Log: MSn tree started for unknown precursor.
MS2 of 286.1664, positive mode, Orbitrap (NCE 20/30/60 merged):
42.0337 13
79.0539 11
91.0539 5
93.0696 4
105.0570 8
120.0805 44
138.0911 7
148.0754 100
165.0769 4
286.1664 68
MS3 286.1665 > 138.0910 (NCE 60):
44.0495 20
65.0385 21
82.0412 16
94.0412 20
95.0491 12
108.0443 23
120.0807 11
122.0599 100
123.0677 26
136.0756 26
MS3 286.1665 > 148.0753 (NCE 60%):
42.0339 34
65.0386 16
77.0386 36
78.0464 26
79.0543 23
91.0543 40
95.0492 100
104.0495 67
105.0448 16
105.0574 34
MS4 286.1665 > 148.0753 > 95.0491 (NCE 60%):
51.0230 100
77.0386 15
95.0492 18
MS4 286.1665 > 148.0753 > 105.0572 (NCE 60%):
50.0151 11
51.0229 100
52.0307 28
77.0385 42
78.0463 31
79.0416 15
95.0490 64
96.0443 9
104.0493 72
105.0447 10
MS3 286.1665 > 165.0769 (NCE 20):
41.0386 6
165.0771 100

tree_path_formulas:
C15H20N5O+ -(C6H10N4)-> C9H10NO+ -(C3H3N)-> C6H7O+
C15H20N5O+ -(C6H10N4)-> C9H10NO+ -(C2H3O)-> C7H7N+
C15H20N5O+ -(C8H11N)-> C7H9N4O+
1. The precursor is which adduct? [M+H]+
2. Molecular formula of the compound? C15H19N5O
3. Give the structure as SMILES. c1c(C(=O)Nc2nnc(C)n2C2CC2)cccc1N(C)C
